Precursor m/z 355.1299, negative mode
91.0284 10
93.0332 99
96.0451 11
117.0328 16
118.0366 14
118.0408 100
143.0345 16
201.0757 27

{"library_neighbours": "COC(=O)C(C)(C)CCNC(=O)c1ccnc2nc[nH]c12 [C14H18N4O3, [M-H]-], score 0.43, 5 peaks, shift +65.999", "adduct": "[M+HCOO]-", "formula": "C18H18N2O3", "fragments": "118.0408 C8H6O-, 117.0328 C8H5O-, 96.0451 C5H6NO-, 93.0332 C6H5O-", "rdbe": "11", "smiles": "NC(=O)c1cccc(C(=O)N2CCC(Oc3ccccc3)C2)c1", "instrument": "Bruker timsTOF Pro 2", "collision_energy": "60 eV", "ccs": "184.6"}
